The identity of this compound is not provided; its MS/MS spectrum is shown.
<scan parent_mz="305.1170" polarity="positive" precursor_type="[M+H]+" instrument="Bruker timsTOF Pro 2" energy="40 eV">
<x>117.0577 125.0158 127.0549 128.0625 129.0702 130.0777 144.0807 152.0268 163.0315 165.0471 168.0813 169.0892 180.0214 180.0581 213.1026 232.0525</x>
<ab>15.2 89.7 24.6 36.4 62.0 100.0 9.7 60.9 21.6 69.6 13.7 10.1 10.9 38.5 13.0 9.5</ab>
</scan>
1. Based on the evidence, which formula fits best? C15H17ClN4O
2. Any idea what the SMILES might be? CCn1nncc1C(=O)N1CCCC1c1ccccc1Cl
